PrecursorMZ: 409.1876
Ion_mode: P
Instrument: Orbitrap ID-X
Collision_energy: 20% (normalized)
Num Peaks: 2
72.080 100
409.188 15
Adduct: [M+H]+
Neutral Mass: 408.1798
Formula: C22H24N4O4
Rdbe: 13
Smiles: CN(C)CCOc1cc(-c2cn[nH]c2)ccc1NC(=O)C1COc2ccccc2O1
